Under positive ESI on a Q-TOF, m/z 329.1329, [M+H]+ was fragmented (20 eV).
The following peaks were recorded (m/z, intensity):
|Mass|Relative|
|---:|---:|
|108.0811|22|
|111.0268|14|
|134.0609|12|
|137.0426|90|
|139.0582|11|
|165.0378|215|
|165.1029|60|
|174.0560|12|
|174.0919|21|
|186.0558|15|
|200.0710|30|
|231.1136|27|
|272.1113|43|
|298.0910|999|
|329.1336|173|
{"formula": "C18H20N2O2S", "smiles": "CNC(=O)c1cccc(NC(=O)C2CC2c2ccc(C)s2)c1C"}
